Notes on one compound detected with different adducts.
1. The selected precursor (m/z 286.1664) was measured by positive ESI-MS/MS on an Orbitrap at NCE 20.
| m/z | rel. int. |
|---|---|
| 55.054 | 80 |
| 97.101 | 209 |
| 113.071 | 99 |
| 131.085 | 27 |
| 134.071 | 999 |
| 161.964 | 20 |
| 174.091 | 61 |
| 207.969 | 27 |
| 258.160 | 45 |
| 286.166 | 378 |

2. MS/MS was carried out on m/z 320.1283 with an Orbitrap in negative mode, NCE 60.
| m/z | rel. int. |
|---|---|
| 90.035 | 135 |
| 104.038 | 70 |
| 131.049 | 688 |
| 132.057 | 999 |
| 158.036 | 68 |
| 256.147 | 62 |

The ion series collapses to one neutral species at 285.1591 from 286.1664 as [M+H]+, 285.1589 from 320.1283 as [M+Cl]-.
Deduce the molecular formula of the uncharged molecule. C15H19N5O. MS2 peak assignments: from the [M+H]+ precursor, 174.091 C11H12NO+, 97.101 C7H13+, 55.054 C4H7+. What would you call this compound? 2-CYCLOHEXYL-N-[3-(1H-1,2,3,4-TETRAAZOL-1-YL)PHENYL]ACETAMIDE. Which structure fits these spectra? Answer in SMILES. O=C(CC1CCCCC1)Nc1cccc(-n2cnnn2)c1.
